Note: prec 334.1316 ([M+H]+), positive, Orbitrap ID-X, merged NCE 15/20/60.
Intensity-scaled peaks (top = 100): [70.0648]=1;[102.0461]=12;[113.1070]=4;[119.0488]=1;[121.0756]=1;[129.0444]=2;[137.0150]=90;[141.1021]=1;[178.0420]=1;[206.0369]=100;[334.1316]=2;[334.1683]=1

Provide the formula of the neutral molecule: C17H20ClN3O2. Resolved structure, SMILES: c1cc(-c2oc(CN3CC(=O)N(C)C(C)C3)nc2C)ccc1Cl.
